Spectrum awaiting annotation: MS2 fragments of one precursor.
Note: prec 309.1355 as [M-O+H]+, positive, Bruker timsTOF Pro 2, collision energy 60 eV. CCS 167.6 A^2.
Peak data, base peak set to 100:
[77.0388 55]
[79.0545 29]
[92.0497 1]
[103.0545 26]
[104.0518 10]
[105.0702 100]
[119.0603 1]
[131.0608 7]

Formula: C16H21ClN2O3
Groups: carboxylic acid; amide; tertiary amine; benzene ring; pyrrolidine; aryl chloride
Smiles: Cc1cc(C)c(NC(=O)CN2CCCC2(C)C(=O)O)c(Cl)c1
